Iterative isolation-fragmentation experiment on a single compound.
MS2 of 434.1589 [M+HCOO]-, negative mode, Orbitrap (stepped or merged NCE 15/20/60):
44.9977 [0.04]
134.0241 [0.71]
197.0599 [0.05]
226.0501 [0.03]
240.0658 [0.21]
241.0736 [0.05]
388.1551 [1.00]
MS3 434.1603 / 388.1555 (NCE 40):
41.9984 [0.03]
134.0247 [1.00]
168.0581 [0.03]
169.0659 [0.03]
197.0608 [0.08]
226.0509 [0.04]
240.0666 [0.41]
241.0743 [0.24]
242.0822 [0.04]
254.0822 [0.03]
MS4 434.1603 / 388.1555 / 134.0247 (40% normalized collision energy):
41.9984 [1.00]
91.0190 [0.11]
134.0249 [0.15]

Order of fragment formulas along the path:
C25H24NO6-, minus CH2O2 gives C24H22NO4-, minus C17H18O2 gives C7H4NO2-
Question: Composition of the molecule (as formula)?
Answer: C24H23NO4
Question: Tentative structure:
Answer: c1(NC(=O)c2cccc(OC)c2)cccc(OC(CC)C(=O)c2ccccc2)c1
Question: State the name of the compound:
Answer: N-[3-(1-benzoylpropoxy)phenyl]-3-methoxybenzamide
